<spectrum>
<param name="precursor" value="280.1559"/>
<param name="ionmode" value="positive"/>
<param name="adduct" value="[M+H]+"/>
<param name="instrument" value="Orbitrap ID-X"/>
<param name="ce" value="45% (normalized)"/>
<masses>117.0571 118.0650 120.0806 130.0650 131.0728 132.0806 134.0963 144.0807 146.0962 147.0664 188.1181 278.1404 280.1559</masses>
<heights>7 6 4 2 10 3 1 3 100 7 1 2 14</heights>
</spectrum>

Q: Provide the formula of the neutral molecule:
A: C16H17N5
Q: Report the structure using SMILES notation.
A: c1ccc(C2CCN(c3ncnc4[nH]ccc34)CC2)nc1
